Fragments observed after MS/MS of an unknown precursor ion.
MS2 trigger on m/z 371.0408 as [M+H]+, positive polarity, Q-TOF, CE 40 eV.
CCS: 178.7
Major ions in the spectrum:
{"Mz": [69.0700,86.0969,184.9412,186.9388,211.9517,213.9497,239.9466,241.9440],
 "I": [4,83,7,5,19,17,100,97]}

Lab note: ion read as [M+H]+, so M = 371.0408 - 1.0073 = 370.0335 Da.
The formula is C15H16BrFN2O3 (+1.9 ppm, RDBE 8).
Peak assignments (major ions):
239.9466 C9H4BrFNO+, loss of C6H13NO2
211.9517 C8H4BrFN+, loss of C7H13NO3
86.0969 C5H12N+, loss of C10H5BrFNO3
69.0700 C5H9+, loss of C10H8BrFN2O3
Confirmed: CC(C)(C)C(NC(=O)c1cc2c(F)cc(Br)cc2[nH]1)C(=O)O (C15H16BrFN2O3).
